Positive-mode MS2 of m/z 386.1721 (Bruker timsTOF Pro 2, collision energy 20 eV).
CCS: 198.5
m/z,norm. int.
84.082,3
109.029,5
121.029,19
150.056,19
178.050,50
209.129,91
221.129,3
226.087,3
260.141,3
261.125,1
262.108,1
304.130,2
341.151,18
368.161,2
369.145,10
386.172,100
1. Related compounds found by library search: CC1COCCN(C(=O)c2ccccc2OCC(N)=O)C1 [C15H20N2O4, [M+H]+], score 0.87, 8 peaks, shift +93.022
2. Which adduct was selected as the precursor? [M+H]+
3. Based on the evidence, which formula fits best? C20H23N3O5
4. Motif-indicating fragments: 84.082 = tetrahydropyridinium (piperidine type)
5. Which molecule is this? N-{1-[2-(carbamoylmethoxy)benzoyl]piperidin-4-yl}-2-methylfuran-3-carboxamide
6. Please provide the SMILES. Cc1occc1C(=O)NC1CCN(C(=O)c2ccccc2OCC(N)=O)CC1
